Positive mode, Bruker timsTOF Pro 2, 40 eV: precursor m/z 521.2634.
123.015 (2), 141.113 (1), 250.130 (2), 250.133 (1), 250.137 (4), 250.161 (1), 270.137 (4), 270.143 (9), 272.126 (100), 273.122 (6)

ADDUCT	[2M+Na]+
FORMULA	C14H19NO3
SMILES	COc1cc(OC)cc(C2CCN(C(C)=O)C2)c1
NAME	1-[3-(3,5-dimethoxyphenyl)pyrrolidin-1-yl]ethan-1-one
